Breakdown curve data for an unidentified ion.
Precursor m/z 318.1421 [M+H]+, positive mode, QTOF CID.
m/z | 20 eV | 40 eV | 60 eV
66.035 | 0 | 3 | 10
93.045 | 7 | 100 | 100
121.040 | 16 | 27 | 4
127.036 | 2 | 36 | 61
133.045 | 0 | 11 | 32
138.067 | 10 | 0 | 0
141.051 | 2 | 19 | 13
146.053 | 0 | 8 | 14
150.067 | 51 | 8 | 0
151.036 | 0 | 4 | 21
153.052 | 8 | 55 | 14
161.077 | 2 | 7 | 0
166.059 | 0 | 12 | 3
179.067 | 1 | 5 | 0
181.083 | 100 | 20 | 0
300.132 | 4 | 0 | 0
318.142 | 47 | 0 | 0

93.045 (C5H5N2+) becomes the base peak at high energy, while 181.083 (C11H11F2+) holds that role at low energy.
Give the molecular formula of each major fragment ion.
181.083 C11H11F2+, 166.059 C10H8F2+, 153.052 C9H7F2+, 151.036 C9H5F2+, 150.067 C7H8N3O+, 141.051 C8H7F2+, 138.067 C6H8N3O+, 133.045 C9H6F+
What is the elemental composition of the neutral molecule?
C17H17F2N3O
Structure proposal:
Cc1nccnc1C(=O)N1CCC(c2ccc(F)c(F)c2)C1C
